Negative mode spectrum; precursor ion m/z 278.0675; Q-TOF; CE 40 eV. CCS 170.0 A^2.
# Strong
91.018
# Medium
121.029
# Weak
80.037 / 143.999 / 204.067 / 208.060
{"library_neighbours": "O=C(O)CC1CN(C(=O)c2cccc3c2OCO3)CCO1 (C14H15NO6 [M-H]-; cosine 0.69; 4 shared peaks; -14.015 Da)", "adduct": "[M-H]-", "formula": "C13H13NO6", "smiles": "O=C(O)C1CN(C(=O)c2cccc3c2OCO3)CCO1"}
